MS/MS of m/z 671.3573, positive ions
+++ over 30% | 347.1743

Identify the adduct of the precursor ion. [2M+Na]+
Determine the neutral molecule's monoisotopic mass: 324.1838
Write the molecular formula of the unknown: C20H24N2O2
MS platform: Bruker timsTOF Pro 2
CE: 40 eV
CCS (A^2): 256.3
